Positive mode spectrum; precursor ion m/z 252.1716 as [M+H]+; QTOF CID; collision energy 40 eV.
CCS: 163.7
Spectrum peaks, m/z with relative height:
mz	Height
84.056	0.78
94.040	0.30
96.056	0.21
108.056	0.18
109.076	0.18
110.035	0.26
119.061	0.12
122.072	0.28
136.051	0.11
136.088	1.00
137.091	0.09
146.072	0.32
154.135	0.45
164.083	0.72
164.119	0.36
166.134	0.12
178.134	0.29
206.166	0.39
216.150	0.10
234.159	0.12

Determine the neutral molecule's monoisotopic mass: 251.1634. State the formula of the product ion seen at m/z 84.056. C3H6N3+. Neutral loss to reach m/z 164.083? C5H12O. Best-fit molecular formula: C13H21N3O2. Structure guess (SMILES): CC(C)CCn1ccc(NC(=O)C2(O)CCC2)n1.
